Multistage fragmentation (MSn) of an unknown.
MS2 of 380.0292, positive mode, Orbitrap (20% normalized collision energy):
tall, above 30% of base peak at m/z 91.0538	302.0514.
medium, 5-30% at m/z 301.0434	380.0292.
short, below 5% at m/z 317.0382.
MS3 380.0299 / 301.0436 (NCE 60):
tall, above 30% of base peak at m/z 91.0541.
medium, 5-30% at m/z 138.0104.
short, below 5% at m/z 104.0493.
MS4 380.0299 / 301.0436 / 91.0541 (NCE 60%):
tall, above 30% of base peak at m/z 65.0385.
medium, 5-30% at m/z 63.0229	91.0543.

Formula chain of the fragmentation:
C16H15ClN3O2S2+, minus CH3O2S gives C15H12ClN3S+, minus C8H5ClN3S gives C7H7+
Question: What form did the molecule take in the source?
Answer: [M+H]+
Question: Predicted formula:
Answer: C16H14ClN3O2S2
Question: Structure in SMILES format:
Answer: CS(=O)(=O)n1nc(-c2ccc(Cl)cc2)nc1SCc1ccccc1
